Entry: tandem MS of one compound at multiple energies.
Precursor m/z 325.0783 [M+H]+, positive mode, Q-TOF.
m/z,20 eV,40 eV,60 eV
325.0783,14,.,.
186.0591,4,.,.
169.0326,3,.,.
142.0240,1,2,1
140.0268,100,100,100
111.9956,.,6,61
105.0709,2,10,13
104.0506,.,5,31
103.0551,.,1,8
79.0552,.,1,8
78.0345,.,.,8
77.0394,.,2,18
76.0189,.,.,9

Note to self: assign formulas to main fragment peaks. 140.0268 C7H7ClN+; 111.9956 C5H3ClN+; 105.0709 C8H9+; 104.0506 C7H6N+; 77.0394 C6H5+
Deduce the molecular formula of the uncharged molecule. C15H17ClN2O2S
Structure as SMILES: N(C(C)c1ccc(Cl)cn1)S(=O)(=O)c1ccc(C)cc1C
